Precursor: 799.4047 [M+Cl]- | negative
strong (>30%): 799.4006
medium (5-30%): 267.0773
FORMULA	C41H64O13
CLASS	Steroids and steroid derivatives / Steroid lactones
NP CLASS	Terpenoids > Steroids > Cardenolides
SMILES	CC1OC(OC2C(O)CC(OC3C(O)CC(OC4CCC5(C)C(CCC6C5CCC5(C)C(C7=CC(=O)OC7)CCC65O)C4)OC3C)OC2C)CC(O)C1O
NAME	digitoxin
INSTRUMENT	Orbitrap ID-X
COLLISION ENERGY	NCE 20%
